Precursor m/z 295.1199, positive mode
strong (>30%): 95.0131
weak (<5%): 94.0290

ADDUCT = [M+H]+
FORMULA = C16H14N4O2
SMILES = O=C(c1ccoc1)N1CC(n2cc(-c3ccccc3)nn2)C1
INSTRUMENT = Bruker timsTOF Pro 2
COLLISION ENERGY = 40 eV
CCS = 172.8
